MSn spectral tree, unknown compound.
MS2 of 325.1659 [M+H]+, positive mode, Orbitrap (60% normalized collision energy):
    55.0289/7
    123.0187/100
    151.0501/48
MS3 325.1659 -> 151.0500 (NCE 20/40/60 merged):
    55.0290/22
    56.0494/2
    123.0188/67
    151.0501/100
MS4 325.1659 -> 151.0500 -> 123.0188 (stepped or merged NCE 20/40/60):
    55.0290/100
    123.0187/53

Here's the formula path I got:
C18H21N4O2+ -(C11H14N2)-> C7H7N2O2+ -(C2H4)-> C5H3N2O2+
Formula	C18H20N4O2
Smiles	O=C(c1cnn2c1OCCC2)N1CCN(C2CC2)c2ccccc21
